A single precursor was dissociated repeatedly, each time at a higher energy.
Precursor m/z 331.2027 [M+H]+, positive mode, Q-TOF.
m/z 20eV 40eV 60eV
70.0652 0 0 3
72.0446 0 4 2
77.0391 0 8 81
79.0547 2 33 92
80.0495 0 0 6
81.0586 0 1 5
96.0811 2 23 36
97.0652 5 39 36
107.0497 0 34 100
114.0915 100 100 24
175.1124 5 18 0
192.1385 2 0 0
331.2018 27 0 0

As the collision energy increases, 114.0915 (C6H12NO+) gives way to 107.0497 (C7H7O+) as the dominant ion.
{"fragments": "175.1124 C12H15O+, 114.0915 C6H12NO+, 107.0497 C7H7O+, 97.0652 C6H9O+, 96.0811 C6H10N+, 79.0547 C6H7+, 77.0391 C6H5+", "formula": "C19H26N2O3", "smiles": "O=C(NCc1cccc(OC2CCCC2)c1)NC1CC2CCC1O2"}
